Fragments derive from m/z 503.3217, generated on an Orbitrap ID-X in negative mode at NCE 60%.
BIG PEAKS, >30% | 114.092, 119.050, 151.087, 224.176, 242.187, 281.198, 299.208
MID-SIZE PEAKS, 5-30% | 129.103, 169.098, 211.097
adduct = [M-H]-
candidate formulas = C26H48O9 (-1.7 ppm), C28H42F2N4O2 (+2.8 ppm), C18H40F4N10O2 (+3.6 ppm), C27H44N4O5 (-4.4 ppm); 48 CHNOPSFCl formulas within 5 ppm
formula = C27H44N4O5
fragments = 299.208 C14H27N4O3-; 281.198 C14H25N4O2-; 224.176 C12H22N3O-; 151.087 C8H11N2O-; 119.050 C8H7O-
rdbe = 8
groups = amide, phenol, benzene ring
smiles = CCCCCC(=O)NC(Cc1ccc(O)cc1)C(=O)NC(C(=O)NCCCCCC(N)=O)C(C)CC
name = dihexa
